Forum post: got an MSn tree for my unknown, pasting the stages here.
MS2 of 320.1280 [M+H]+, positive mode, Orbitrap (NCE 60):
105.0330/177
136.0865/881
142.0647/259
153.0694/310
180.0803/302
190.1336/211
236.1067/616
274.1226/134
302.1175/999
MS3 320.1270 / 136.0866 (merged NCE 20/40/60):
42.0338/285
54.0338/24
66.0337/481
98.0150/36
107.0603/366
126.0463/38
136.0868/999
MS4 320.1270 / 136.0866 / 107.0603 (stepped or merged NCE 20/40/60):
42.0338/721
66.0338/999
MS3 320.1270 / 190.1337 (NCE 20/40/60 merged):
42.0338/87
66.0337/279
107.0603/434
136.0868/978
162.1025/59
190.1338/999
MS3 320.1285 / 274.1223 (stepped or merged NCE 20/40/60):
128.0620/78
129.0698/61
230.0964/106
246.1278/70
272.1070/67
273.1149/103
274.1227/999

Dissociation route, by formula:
C20H18NO3+, minus CH2O2 gives C19H16NO+
1. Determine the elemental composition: C20H17NO3
2. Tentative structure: CC(=O)c1c(O)c(C)c(-c2ccccc2)n(-c2ccccc2)c1=O
